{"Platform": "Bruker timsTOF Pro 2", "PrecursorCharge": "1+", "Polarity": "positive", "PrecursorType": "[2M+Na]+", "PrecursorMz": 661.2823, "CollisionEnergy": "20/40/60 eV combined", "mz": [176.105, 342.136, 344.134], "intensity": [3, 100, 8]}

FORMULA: C15H21N5OS
PRECURSOR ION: C30H42N10NaO2S2+
FRAGMENTS: 342.136 C15H21N5NaOS+; 176.105 C9H15NNaO+
GROUPS: amide; thioether; pyrazole; pyrimidine
SMILES: Cn1ncc2c(SCCC(=O)NC3CCCCC3)ncnc21
